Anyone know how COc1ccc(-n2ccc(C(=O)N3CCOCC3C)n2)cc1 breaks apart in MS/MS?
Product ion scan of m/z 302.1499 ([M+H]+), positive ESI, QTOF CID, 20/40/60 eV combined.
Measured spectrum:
Strong at m/z 201.068.
Medium at m/z 130.053, 142.053, 158.048, 302.151.
Weak at m/z 103.042, 129.046, 141.046, 146.061.
